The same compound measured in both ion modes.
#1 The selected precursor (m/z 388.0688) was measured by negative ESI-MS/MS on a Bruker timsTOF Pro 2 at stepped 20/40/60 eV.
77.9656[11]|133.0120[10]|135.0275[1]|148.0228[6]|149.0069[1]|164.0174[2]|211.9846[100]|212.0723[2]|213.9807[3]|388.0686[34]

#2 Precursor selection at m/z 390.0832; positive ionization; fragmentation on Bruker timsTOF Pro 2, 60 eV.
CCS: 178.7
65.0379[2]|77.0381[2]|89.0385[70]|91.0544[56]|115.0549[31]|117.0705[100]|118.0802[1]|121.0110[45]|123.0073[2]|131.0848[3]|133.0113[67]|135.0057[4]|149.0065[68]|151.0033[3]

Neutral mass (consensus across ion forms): 389.0761 from 388.0688 as [M-H]-, 389.0759 from 390.0832 as [M+H]+
{"formula": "C19H19NO4S2", "fragments": "from the [M+H]+ precursor, 133.0113 C8H5S+, 117.0705 C9H9+, 115.0549 C9H7+, 91.0544 C7H7+, 89.0385 C7H5+", "smiles": "O=C(O)CCC(Cc1ccccc1)NS(=O)(=O)c1csc2ccccc12"}
